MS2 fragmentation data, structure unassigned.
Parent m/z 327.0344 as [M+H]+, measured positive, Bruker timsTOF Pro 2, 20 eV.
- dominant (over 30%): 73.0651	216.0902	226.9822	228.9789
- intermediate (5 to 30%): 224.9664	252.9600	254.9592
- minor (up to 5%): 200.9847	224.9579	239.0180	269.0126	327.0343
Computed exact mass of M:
326.0266
Proposed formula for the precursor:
C13H16BrN2O3+
Major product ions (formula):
252.9600 C9H6BrN2O2+; 226.9822 C8H8BrN2O+; 224.9664 C8H6BrN2O+; 216.0902 C12H12N2O2+; 73.0651 C4H9O+
Suggest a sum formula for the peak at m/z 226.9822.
C8H8BrN2O+
Neutral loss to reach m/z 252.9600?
C4H10O
Anyone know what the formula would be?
C13H15BrN2O3
IHD?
7
What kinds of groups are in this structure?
amide, lactam, methoxy, benzene ring, aryl bromide
Which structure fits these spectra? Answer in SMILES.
CCC(OC)C(=O)N1CC(=O)Nc2ccc(Br)cc21
Q: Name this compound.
6-bromo-4-(2-methoxybutanoyl)-1,2,3,4-tetrahydroquinoxalin-2-one
